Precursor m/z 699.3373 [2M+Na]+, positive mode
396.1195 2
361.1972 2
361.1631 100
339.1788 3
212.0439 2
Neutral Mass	338.1743
Formula	C19H22N4O2
Smiles	Cc1cc(C(=O)Nc2c(C)c(C(C)(C)C)nn2-c2ccccc2)no1
Instrument	Bruker timsTOF Pro 2
Collision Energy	stepped 20/40/60 eV
Ccs	264.5
